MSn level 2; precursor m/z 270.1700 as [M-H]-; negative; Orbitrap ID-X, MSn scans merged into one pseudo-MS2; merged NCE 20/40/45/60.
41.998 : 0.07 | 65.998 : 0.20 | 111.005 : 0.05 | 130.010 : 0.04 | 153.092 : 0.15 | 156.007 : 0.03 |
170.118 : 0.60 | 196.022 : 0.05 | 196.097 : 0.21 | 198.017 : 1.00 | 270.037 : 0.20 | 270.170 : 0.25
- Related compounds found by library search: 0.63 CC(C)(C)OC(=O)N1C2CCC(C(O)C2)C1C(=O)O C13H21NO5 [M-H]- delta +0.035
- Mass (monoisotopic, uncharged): 271.1784
- Which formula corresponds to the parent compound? C14H25NO4
- Can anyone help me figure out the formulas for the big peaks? 196.097 C10H14NO3-, 170.118 C9H16NO2-, 153.092 C9H13O2-, 65.998 C3NO-, 41.998 CNO-
- Indicative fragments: 41.998 = cyanate
- Putative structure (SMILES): O=C(O)C1CCC(C(C)NC(=O)OC(C)(C)C)CC1
